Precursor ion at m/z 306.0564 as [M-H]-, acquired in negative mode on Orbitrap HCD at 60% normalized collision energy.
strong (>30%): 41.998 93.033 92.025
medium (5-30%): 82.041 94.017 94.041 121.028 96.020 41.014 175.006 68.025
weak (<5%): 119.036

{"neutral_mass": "307.0636", "formula": "C13H11ClFN5O", "fragments": "175.006 C9H4ClN2-, 94.041 C4H4N3-, 82.041 C3H4N3-, 68.025 C2H2N3-, 41.014 CHN2-", "rdbe": "10", "smiles": "Fc1cccc(Cl)c1Cc1noc(CCc2ncn[nH]2)n1"}
